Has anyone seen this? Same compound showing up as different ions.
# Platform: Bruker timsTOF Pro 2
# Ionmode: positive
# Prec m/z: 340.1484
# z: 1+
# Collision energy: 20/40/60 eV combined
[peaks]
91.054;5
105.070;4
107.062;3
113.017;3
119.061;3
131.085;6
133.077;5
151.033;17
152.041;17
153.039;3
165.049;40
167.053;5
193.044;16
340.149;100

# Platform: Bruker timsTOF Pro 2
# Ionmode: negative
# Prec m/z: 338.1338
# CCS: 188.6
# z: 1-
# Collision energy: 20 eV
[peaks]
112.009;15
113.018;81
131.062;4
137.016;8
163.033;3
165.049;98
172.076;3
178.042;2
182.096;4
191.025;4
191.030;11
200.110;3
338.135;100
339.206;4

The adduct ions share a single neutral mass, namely 339.1411 from 340.1484 as [M+H]+; 339.1411 from 338.1338 as [M-H]-.
Write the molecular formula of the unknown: C19H21N3OS. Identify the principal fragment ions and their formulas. from the [M-H]- precursor, 200.110 C13H14NO-; 191.030 C9H7N2OS-; 182.096 C13H12N-; 165.049 C8H9N2S-. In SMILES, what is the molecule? Cc1cn2c(CCC(=O)NC3CC3c3ccccc3C)csc2n1.
